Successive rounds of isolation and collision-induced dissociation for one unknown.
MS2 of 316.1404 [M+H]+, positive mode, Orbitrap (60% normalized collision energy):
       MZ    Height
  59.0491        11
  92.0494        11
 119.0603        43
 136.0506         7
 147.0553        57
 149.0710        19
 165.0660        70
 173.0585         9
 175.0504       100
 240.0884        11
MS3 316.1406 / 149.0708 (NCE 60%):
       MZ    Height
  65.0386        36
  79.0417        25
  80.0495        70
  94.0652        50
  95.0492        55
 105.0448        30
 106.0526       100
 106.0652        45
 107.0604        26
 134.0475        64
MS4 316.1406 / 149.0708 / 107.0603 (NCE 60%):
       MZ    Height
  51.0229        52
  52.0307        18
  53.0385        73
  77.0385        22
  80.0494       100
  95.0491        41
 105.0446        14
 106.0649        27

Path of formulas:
C15H18N5O3+, minus C7H9N3O2 gives C8H9N2O+, minus C2H2O gives C6H7N2+
Best-fit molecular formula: C15H17N5O3. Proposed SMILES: COCCn1ccc(NC(=O)c2ccc3c(c2)[nH]c(=O)n3C)n1. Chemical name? N-[1-(2-methoxyethyl)-1H-pyrazol-3-yl]-1-methyl-2-oxo-2,3-dihydro-1H-1,3-benzodiazole-5-carboxamide.
